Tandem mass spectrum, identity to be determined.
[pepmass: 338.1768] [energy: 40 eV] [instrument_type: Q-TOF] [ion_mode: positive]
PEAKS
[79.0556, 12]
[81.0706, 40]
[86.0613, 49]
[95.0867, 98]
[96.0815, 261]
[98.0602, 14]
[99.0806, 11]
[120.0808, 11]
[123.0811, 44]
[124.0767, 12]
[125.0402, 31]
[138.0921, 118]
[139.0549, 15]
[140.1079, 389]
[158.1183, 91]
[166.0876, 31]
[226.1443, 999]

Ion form [M+H]+; neutral M computed as 338.1768 - 1.0073 = 337.1695.
Elemental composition C18H24FNO4 (+1.7 ppm, RDBE 7), picked from 34 formulas within 10 ppm.
Main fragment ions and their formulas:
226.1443 C12H20NO3+, loss of C6H5FO
158.1183 C8H16NO2+, loss of C10H9FO2
140.1079 C8H14NO+, loss of C10H11FO3
125.0402 C7H6FO+, loss of C11H19NO3
96.0815 C6H10N+, loss of C12H15FO4
95.0867 C7H11+, loss of C11H14FNO4
86.0613 C4H8NO+, loss of C14H17FO3
81.0706 C6H9+, loss of C12H16FNO4
So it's C1C(CCC(=O)O)CCCN1C(=O)CCCOc1ccccc1F, which fits C18H24FNO4.
